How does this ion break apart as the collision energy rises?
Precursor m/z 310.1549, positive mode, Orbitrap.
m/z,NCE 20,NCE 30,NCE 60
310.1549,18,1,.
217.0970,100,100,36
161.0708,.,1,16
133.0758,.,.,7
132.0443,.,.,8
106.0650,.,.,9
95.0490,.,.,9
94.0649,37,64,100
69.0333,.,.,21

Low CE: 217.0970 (C12H13N2O2+) most intense. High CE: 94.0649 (C6H8N+) most intense.
{"adduct": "[M+H]+", "formula": "C18H19N3O2", "smiles": "Cc1ccc(NC(=O)Nc2ccccc2)cc1N1CCCC1=O"}
